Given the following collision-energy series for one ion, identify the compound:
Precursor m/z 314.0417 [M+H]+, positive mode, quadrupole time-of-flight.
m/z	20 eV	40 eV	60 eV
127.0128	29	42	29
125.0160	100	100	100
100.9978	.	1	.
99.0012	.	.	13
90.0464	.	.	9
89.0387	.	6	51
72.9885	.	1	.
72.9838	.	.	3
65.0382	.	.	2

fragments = 89.0387 C7H5+
formula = C14H13ClFNO2S
smiles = c1(F)cccc(S(=O)(=O)N(C)Cc2ccccc2Cl)c1
name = N-[(2-chlorophenyl)methyl]-3-fluoro-N-methylbenzene-1-sulfonamide
